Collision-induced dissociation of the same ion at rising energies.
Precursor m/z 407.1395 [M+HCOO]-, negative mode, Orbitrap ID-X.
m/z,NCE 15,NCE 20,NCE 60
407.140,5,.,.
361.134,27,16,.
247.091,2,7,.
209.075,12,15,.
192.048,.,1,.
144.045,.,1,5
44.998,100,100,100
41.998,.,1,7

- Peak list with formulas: 361.134 C17H21N4O3S-; 209.075 C10H13N2OS-
- Elemental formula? C17H22N4O3S
- SMILES: CSCc1cccc(CNC(=O)NC2CCOC2c2nc(C)no2)c1
